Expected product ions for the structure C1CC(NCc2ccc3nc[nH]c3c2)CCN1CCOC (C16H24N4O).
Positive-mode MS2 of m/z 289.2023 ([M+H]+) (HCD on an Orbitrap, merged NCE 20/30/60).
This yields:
131.060 100 C8H7N2+
159.149 46 C8H19N2O+
142.123 40 C8H16NO+
289.203 25 C16H25N4O+
59.049 7 C3H7O+
55.054 6 C4H7+
88.075 4 C4H10NO+
104.049 3
